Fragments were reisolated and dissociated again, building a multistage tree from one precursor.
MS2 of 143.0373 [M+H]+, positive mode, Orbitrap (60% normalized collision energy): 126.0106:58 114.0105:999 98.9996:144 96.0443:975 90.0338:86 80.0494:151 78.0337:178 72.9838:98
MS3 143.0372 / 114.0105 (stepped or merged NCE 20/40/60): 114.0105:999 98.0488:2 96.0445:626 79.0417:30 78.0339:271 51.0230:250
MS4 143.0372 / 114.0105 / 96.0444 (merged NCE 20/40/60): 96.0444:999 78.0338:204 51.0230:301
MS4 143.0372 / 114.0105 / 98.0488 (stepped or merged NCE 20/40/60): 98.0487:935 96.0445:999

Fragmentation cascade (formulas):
C6H8ClN2+, minus CH3N gives C5H5ClN+
{"formula": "C6H7ClN2", "smiles": "NCc1ccnc(Cl)c1"}
